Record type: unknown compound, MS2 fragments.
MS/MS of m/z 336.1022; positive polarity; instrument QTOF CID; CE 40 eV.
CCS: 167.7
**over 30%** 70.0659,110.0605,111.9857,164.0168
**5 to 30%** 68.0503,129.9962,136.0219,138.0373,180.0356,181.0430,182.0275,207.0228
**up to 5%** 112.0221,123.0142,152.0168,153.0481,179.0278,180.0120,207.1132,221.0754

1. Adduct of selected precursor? [M+H]+
2. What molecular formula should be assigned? C15H17N3O4S
3. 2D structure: Cc1noc(C)c1CC(=O)N1CCCC1c1nc(C(=O)O)cs1
